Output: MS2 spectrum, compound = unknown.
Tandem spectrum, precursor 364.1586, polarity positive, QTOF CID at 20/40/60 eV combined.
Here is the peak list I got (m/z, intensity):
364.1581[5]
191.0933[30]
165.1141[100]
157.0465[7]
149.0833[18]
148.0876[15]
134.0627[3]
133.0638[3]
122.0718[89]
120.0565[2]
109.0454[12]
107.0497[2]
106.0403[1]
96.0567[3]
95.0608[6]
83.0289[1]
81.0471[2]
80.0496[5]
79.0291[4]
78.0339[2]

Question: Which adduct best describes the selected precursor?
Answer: [M+H]+
Question: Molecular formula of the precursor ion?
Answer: C17H20F2N5O2+
Question: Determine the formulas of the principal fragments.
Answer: 157.0465 C8H7F2O+, 122.0718 C6H8N3+, 109.0454 C7H6F+
Question: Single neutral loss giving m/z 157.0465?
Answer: C9H13N5O
Question: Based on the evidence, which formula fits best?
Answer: C17H19F2N5O2
Question: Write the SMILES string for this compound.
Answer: O=C(NCc1ccccc1OC(F)F)N1CCN(c2ncccn2)CC1
